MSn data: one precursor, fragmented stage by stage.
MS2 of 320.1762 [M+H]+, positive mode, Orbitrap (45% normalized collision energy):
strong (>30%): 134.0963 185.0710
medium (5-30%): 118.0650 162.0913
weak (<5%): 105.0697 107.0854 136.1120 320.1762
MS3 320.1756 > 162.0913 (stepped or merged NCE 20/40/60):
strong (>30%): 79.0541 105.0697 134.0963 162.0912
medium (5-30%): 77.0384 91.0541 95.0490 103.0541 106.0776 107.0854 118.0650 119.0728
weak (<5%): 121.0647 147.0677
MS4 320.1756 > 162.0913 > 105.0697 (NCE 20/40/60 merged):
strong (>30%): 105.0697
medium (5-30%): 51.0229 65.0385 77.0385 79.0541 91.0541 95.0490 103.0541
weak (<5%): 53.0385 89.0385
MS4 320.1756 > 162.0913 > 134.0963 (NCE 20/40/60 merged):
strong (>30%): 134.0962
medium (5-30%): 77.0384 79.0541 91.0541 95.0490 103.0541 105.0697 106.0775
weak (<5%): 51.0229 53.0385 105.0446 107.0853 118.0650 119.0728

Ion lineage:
C20H22N3O+ -(C10H10N2)-> C10H12NO+ -(C2H3NO)-> C8H9+
C20H22N3O+ -(C10H10N2)-> C10H12NO+ -(CO)-> C9H12N+
1. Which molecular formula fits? C20H21N3O
2. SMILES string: Cc1ccc(N(C)C(=O)c2cnn(-c3ccccc3)c2C)c(C)c1
